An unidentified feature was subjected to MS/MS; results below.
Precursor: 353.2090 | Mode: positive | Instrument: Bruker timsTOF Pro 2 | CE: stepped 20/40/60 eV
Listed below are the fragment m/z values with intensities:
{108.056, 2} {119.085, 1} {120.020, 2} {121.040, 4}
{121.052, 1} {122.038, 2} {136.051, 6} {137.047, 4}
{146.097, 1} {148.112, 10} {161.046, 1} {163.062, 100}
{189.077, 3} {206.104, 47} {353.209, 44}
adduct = [M+H]+
formula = C19H24N6O
smiles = Cc1cccc2c1CN(C(=O)Nc1cnc(N3CCNCC3)nc1)CC2
